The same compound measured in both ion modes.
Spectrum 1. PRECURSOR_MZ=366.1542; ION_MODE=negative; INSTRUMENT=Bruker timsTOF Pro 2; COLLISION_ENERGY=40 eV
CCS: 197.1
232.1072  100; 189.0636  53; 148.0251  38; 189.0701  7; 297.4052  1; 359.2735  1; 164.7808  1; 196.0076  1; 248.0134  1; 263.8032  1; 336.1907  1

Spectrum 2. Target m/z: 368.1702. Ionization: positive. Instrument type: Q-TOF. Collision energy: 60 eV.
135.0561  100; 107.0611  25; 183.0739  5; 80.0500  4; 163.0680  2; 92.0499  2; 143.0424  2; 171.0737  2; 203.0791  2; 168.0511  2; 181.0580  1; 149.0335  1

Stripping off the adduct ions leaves 367.1615 from 366.1542 as [M-H]-; 367.1629 from 368.1702 as [M+H]+.
Q: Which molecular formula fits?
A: C17H20F3N5O
Q: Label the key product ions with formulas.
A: from the [M-H]- precursor, 232.1072 C10H13F3N3-; 189.0636 C8H8F3N2-
Q: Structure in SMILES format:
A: Cc1ccncc1NC(=O)N(C)CC1CCc2nc(C(F)(F)F)cn2C1
Q: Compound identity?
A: 3-methyl-1-(4-methylpyridin-3-yl)-3-{[2-(trifluoromethyl)-5H,6H,7H,8H-imidazo[1,2-a]pyridin-6-yl]methyl}urea
